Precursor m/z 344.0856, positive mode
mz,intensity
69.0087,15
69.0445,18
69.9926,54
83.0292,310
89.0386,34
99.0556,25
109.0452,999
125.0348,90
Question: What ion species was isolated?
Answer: [M+H]+
Question: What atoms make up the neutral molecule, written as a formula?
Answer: C14H12F3N3O4
Question: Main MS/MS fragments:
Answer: 125.0348 C5H5N2O2+, 89.0386 C7H5+, 69.9926 C2NO2+
Question: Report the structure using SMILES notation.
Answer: Cc1cc(NC(=O)C(=O)NCc2ccccc2OC(F)(F)F)no1
Question: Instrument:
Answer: Bruker timsTOF Pro 2
Question: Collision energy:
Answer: 60 eV
Question: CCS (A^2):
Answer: 175.8
